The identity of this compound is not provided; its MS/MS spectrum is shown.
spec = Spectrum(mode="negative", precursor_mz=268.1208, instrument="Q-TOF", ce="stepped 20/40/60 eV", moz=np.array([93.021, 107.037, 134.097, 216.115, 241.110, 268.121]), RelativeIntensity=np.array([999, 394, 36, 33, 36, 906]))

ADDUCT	[M-H]-
FORMULA	C14H15N5O
GROUPS	amide; nitrile; benzene ring
SMILES	O=C(Cn1cnc(C#N)n1)Nc1cccc(C(C)C)c1
NAME	2-(3-cyano-1H-1,2,4-triazol-1-yl)-N-[3-(propan-2-yl)phenyl]acetamide
